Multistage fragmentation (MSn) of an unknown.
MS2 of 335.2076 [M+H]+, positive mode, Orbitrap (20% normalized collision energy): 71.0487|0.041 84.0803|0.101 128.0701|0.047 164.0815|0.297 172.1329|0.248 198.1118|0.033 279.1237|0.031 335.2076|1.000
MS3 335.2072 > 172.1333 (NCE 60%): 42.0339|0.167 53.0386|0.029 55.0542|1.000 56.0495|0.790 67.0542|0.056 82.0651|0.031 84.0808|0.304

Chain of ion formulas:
C17H27N4O3+ -(C8H9N3O)-> C9H18NO2+
1. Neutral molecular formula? C17H26N4O3
2. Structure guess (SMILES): O=C(Nc1cc2n(n1)CCCC2)N1CCC(OC2CCOC2)CC1
